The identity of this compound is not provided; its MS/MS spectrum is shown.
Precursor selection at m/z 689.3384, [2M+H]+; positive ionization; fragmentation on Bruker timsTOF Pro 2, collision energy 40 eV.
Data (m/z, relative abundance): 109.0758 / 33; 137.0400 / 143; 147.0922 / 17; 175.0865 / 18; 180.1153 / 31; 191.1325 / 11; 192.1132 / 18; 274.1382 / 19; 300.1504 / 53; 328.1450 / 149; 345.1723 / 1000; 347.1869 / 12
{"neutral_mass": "344.1649", "fragments": "345.1723 C18H22FN4O2+, 300.1504 C17H19FN3O+, 137.0400 C8H6FO+", "formula": "C18H21FN4O2", "groups": "amide, benzene ring, pyrrolidine, pyrazole, aryl fluoride", "smiles": "Cc1cccc(C(=O)N2CC(C(N)=O)C(c3cnn(C)c3C)C2)c1F"}
